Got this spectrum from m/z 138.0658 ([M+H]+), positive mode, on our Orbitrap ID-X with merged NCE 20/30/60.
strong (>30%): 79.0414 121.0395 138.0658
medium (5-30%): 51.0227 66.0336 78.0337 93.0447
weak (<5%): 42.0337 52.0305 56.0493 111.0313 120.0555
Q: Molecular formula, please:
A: C6H7N3O
Q: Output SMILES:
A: NNC(=O)c1ccncc1
Q: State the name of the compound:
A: isoniazid
